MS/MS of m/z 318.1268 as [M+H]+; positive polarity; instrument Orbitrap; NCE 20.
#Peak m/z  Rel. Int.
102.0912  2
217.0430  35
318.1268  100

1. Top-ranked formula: C16H19N3O2S
2. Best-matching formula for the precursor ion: C16H20N3O2S+
3. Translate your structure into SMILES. O=C(NCc1ccnc(-c2cccs2)c1)NC1CCOCC1
